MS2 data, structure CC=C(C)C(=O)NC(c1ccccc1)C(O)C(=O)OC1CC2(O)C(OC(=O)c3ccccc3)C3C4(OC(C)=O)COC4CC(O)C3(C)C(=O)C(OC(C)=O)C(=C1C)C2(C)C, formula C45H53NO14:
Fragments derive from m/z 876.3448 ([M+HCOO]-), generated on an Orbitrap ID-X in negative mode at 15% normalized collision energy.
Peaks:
strong (>30%): 525.2110
medium (5-30%): 121.0288
weak (<5%): 403.1750
